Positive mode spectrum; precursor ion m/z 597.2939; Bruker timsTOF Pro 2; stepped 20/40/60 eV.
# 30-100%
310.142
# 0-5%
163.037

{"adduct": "[2M+Na]+", "formula": "C17H21NO3", "rdbe": "8", "groups": "carboxylic acid, amide, benzene ring", "smiles": "O=C(CC1(C(=O)O)CCC1)N1CCCCc2ccccc21"}
